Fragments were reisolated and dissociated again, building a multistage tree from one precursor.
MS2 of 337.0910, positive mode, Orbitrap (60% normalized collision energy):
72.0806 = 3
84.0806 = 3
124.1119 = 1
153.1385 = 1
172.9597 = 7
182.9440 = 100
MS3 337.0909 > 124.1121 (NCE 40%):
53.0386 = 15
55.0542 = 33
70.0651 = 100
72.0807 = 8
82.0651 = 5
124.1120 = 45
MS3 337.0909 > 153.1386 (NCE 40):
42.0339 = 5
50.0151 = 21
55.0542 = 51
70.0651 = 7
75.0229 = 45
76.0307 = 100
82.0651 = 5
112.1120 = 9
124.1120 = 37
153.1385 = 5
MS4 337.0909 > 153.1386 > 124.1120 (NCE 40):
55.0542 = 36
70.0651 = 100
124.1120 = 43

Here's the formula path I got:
C16H22BrN2O+ -(C8H8BrNO)-> C8H14N+
C16H22BrN2O+ -(C7H5BrO)-> C9H17N2+ -(CH3N)-> C8H14N+
- Which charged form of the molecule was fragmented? [M+H]+
- What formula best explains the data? C16H21BrN2O
- SMILES: O=C(c1cccc(Br)c1)N1CCC(N2CCCC2)CC1
